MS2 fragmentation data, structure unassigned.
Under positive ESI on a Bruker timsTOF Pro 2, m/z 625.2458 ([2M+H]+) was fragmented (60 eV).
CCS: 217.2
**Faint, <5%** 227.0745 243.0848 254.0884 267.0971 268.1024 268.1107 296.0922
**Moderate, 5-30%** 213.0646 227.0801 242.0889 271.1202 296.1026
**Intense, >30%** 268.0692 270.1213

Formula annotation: C14H15F3N4O
Candidate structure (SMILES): N#Cc1ccc(N2CCCN(C(N)=O)CC2)cc1C(F)(F)F
